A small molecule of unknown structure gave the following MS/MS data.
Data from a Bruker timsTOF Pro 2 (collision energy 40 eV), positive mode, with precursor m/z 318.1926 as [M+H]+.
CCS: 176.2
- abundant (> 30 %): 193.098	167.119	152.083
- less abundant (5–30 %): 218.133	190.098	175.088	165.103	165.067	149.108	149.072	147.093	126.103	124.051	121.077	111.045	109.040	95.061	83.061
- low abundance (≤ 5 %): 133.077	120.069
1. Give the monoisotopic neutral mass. 317.1852
2. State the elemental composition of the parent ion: C16H24N5O2+
3. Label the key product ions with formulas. 193.098 C10H13N2O2+, 167.119 C9H15N2O+, 152.083 C7H10N3O+, 147.093 C9H11N2+, 111.045 C6H7O2+
4. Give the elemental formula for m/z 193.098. C10H13N2O2+
5. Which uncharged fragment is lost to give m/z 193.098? C6H11N3
6. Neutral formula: C16H23N5O2
7. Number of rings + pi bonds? 8
8. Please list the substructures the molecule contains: amide, imidazole, pyrazole
9. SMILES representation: CCc1cc(NC(=O)C2CCCOC2c2nccn2C)n(C)n1
